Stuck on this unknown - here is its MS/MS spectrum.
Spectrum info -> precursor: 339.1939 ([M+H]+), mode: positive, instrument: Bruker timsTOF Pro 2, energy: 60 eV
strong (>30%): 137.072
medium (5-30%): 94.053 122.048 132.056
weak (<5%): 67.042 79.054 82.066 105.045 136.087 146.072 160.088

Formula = C18H22N6O
Rdbe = 11
Smiles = N#Cc1cccnc1N1CCCN(C(=O)c2cc(C(C)C)[nH]n2)CC1
